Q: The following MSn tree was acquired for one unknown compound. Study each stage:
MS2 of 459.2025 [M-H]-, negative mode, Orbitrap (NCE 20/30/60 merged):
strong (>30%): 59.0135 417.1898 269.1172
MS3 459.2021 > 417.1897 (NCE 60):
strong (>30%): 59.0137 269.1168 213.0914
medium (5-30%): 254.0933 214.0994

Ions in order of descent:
C25H31O8- -(C2H2O)-> C23H29O7-
Which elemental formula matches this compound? C25H32O8. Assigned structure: COC(=O)C1(C)CCC(OC(C)=O)C2(C)c3c(O)cc(C(C)C)cc3C(=O)C(OC(C)=O)C12.
